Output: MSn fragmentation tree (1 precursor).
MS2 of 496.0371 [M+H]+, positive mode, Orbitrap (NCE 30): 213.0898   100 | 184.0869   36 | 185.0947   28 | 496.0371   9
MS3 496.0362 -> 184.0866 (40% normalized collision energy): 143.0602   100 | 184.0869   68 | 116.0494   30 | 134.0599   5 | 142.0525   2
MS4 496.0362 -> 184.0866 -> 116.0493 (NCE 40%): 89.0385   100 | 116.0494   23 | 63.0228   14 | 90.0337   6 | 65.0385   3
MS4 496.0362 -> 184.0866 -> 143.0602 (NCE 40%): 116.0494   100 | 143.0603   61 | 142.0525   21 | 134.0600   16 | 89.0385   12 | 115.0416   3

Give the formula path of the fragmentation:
C16H11F9N3O3S+ -(C5HF9O3S)-> C11H10N3+ -(C2H3N)-> C9H7N2+
Based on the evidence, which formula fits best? C16H10F9N3O3S
Top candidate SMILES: Cc1nnc2n1-c1ccccc1C(OS(=O)(=O)C(F)(F)C(F)(F)C(F)(F)C(F)(F)F)=CC2
